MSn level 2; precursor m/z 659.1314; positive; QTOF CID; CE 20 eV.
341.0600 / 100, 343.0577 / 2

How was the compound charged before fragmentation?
[2M+Na]+
Which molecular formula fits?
C12H18N2O4S2
